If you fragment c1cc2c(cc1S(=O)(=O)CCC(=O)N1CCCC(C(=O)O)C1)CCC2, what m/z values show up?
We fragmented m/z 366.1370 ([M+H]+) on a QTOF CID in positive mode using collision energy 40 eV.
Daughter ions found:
    84.0806,88
    112.0761,237
    116.0627,39
    124.0760,69
    130.0866,115
    137.0423,34
    138.0919,81
    165.0374,1000
    166.0868,97
    167.0340,63
    184.0971,39
